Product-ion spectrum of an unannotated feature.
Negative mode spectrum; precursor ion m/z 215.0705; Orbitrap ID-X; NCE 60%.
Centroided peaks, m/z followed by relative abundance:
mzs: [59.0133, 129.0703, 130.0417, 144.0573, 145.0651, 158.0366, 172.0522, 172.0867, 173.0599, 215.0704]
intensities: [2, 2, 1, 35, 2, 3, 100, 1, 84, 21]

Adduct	[M-H]-
Formula	C13H12O3
Smiles	CC(=O)c1c(C)cc2cccc(O)c2c1O
Name	Nepodin
